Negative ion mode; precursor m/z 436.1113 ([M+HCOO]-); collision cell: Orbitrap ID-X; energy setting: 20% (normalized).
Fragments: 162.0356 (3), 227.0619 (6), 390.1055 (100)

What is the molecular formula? C22H15F2N3O2
Molecular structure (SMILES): Fc1cccc(C(NC(=O)c2cc(=O)[nH]c3ccc(F)cc23)c2ccccn2)c1
